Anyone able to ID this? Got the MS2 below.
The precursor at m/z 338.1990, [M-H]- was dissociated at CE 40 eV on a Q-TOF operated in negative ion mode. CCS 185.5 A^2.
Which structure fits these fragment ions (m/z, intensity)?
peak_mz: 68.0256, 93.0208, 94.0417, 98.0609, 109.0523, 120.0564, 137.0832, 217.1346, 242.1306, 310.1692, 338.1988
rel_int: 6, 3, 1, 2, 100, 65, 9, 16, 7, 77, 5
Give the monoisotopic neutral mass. 339.2059
Which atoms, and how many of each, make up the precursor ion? C19H24N5O-
Assigned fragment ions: 310.1692 C17H20N5O-; 217.1346 C13H17N2O-; 137.0832 C6H9N4-; 120.0564 C6H6N3-; 109.0523 C4H5N4-
Identify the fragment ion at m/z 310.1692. C17H20N5O-
Neutral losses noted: C2H4 (ethylene) to 310.1692
Proposed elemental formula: C19H25N5O
Unsaturation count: 10
Annotated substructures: amide; tertiary amine; benzene ring; piperidine
Resolved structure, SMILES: O=C(NC1(c2nnc[nH]2)CCC1)C1CCCN(Cc2ccccc2)C1
